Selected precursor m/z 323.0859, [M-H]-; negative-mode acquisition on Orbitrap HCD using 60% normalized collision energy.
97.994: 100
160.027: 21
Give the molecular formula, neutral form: C18H16N2O2S. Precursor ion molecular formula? C18H15N2O2S-. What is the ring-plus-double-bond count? 12. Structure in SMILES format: O=C(Nc1nccs1)c1ccc(OCCc2ccccc2)cc1.
